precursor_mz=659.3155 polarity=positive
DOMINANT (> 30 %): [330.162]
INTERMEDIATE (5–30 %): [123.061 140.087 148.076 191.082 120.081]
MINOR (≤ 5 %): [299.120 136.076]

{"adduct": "[2M+H]+", "neutral_mass": "329.1540", "formula": "C18H20FN3O2", "precursor_ion": "C36H41F2N6O4+", "fragments": "191.082 C10H11N2O2+; 148.076 C9H10NO+; 140.087 C8H11FN+; 123.061 C8H8F+; 120.081 C8H10N+", "smiles": "CNC(=O)c1ccc(CNC(=O)NCCc2ccc(F)cc2)cc1", "instrument": "Bruker timsTOF Pro 2", "collision_energy": "20/40/60 eV combined", "ccs": "241.0"}
